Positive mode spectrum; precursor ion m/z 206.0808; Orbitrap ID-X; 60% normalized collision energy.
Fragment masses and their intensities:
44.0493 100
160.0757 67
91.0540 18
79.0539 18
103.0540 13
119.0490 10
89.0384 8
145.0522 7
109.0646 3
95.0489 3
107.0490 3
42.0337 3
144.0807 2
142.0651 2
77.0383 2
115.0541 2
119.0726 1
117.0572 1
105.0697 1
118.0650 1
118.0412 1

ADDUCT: [M+H]+
NEUTRAL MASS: 205.0739
PRECURSOR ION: C11H12NO3+
FRAGMENTS: 160.0757 C10H10NO+; 145.0522 C9H7NO+; 119.0490 C8H7O+; 103.0540 C8H7+; 91.0540 C7H7+; 89.0384 C7H5+; 79.0539 C6H7+; 44.0493 C2H6N+
NEUTRAL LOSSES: CH2O2 (formic acid (or H2O + CO)) to 160.0757
DIAGNOSTIC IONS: 91.0540 = benzyl/tropylium
FORMULA: C11H11NO3
RDBE: 7
GROUPS: carboxylic acid, lactam, benzene ring
SMILES: CN1CC(C(=O)O)c2ccccc2C1=O
